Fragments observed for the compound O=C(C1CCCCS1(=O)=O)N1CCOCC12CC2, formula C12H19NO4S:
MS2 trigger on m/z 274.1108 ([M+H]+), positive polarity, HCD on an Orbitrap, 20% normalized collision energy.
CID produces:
big peaks (30-100%): m/z 114.091 [C6H12NO+] 204.069 [C8H14NO3S+] 274.111 [C12H20NO4S+]
mid-size peaks (5-30%): m/z 96.081 [C6H10N+] 179.037 205.053 [C8H13O4S+]
small peaks (0-5%): m/z 113.084 [C6H11NO+] 246.080 [C10H16NO4S+]
